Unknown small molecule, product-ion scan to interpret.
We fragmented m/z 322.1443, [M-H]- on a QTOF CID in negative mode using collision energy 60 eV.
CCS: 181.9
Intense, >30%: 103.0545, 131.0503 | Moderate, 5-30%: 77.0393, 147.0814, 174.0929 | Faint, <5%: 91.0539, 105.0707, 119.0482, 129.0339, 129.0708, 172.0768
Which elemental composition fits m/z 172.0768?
C11H10NO-
What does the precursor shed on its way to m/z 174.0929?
C9H8O2
State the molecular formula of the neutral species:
C20H21NO3
Assigned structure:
C1C(NC(=O)CCc2ccccc2C(=O)O)CC1c1ccccc1
